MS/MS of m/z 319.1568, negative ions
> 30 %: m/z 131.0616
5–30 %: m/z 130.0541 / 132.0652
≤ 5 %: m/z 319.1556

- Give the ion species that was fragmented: [M-H]-
- Formula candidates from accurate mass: C19H20N4O (+1.1 ppm), C11H21F5N4O (+1.6 ppm), C18H25ClN2O (-4.6 ppm), C12H17FN10 (+6.0 ppm), C19H25FOS (+9.6 ppm); 31 CHNOPSFCl formulas within 10 ppm
- Provide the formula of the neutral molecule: C19H20N4O
- What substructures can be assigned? amide, aniline nitrogen, benzene ring, pyrrolidine, pyrazole
- Identify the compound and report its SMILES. Cc1ccc2[nH]nc(C(=O)Nc3ccccc3N3CCCC3)c2c1
- Name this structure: 5-methyl-N-[2-(pyrrolidin-1-yl)phenyl]-1H-indazole-3-carboxamide
- Instrument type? Bruker timsTOF Pro 2
- CE: 40 eV
- Collision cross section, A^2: 183.1
